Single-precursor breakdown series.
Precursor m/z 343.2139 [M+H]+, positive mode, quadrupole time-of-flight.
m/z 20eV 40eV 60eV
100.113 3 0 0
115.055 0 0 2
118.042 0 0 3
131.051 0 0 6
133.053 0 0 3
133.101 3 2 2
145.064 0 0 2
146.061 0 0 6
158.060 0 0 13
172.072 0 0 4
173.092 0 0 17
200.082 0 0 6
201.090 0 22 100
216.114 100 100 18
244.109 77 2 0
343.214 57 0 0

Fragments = 244.109 C13H14N3O2+; 216.114 C12H14N3O+; 158.060 C10H8NO+
Formula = C19H26N4O2
Smiles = COc1ccccc1-c1cc(N(C)CC(=O)N2CCCCCC2)n[nH]1
